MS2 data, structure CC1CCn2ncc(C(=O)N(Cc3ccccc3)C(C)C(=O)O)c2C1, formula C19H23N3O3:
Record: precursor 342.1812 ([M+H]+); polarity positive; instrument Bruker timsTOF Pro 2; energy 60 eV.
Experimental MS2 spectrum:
[81.0454,56] = C4H5N2+|[91.0546,629] = C7H7+|[93.0457,29] = C5H5N2+|[94.0295,38]|
[95.0609,27] = C5H7N2+|[108.0815,28] = C7H10N+|[121.0400,812] = C6H5N2O+|[135.0921,52] = C8H11N2+|
[136.0996,33] = C8H12N2+|[137.1077,42] = C8H13N2+|[163.0870,1000] = C9H11N2O+
